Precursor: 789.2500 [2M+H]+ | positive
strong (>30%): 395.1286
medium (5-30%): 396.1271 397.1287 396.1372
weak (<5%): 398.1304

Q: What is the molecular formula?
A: C19H18N6O2S
Q: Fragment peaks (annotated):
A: 395.1286 C19H19N6O2S+
Q: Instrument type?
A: Bruker timsTOF Pro 2
Q: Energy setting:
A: 40 eV
Q: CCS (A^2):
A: 257.1
